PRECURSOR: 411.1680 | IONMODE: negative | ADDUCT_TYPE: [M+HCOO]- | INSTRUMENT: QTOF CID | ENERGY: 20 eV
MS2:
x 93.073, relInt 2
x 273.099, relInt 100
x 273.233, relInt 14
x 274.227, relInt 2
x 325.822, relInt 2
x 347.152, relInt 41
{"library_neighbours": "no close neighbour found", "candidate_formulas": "C20H22N4O3 (+1.7 ppm), C20H25ClF2N2 (+6.5 ppm), C18H32Cl2O3 (-8.3 ppm), C12H23FN6O6 (+9.5 ppm); 65 CHNOPSFCl formulas within 10 ppm", "formula": "C20H22N4O3", "fragments": "347.152 C20H19N4O2-, 273.099 C13H13N4O3-", "smiles": "c1cccc(CC(O)C(C)NC(=O)CCc2nc(-c3ccccn3)no2)c1"}
